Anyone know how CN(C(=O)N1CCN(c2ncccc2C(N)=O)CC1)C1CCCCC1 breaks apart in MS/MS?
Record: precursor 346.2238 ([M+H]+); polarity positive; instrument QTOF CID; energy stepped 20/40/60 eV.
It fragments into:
#peak_mz, abundance, Annotation
83.0862, 96, C6H11+
140.1075, 100, C8H14NO+
147.0564, 20, C8H7N2O+
189.1140, 35, C10H13N4+
190.1005, 28, 
207.1245, 15, C10H15N4O+
233.1038, 34, C11H13N4O2+
346.2245, 72, C18H28N5O2+
CCS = 188.0
